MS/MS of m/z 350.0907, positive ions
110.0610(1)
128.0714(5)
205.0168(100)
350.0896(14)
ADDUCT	[M+H]+
NEUTRAL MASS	349.0829
FORMULA	C16H16ClN3O4
RDBE	10
GROUPS	carboxylic acid; amide; benzene ring; morpholine; pyrazole; aryl chloride
NAME	2-{4-[1-(3-chlorophenyl)-1H-pyrazole-4-carbonyl]morpholin-2-yl}acetic acid
SMILES	O=C(O)CC1CN(C(=O)c2cnn(-c3cccc(Cl)c3)c2)CCO1
INSTRUMENT	Bruker timsTOF Pro 2
COLLISION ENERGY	20 eV
CCS	179.4
